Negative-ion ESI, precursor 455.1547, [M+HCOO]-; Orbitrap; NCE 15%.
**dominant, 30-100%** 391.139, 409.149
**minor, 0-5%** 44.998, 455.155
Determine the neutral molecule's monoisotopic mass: 410.1577. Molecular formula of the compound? C20H26O9. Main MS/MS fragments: 409.149 C20H25O9-, 391.139 C20H23O8-. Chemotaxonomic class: Prenol lipids / Terpene lactones. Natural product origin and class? Terpenoids; Triterpenoids. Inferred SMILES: CC1=CC(=O)C(O)C2(C)C1CC1OC(=O)C(O)C3(O)C4(C)OCC13C2C(O)C4O. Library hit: Bruceine D.
